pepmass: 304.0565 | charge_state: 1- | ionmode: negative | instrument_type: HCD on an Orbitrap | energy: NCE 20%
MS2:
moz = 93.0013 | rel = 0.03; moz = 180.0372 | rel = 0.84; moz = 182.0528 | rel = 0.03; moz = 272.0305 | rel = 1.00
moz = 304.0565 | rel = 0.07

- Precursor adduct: [M-H]-
- Neutral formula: C11H13F2N3O3S
- Fragmentation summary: 272.0305 C10H8F2N3O2S-; 182.0528 C8H6F2N3-; 180.0372 C8H4F2N3-; 93.0013 C2H5O2S-
- What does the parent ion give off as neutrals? CH4O (methanol) to 272.0305
- List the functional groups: methoxy; sulfonamide; benzene ring; imidazole; aryl fluoride
- Please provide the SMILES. COCCS(=O)(=O)NCc1nc2c(F)c(F)ccc2[nH]1
